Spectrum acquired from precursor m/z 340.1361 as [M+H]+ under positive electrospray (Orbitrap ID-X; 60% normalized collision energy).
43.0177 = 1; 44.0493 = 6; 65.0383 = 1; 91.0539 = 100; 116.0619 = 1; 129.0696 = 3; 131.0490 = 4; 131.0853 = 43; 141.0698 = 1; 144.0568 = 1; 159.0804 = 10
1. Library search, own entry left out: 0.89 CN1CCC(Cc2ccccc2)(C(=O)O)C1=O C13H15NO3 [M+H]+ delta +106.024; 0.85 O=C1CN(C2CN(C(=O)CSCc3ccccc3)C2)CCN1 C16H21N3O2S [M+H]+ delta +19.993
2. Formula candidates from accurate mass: C10H19F2N7O2S (-0.2 ppm), C20H21NO2S (-1.4 ppm), C11H23FN5O2PS (-1.7 ppm), C17H22FNO3S (-4.8 ppm); 25 CHNOPSFCl formulas within 5 ppm
3. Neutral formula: C20H21NO2S
4. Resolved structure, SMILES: CC(Cc1cc2ccccc2o1)NC(=O)CSCc1ccccc1
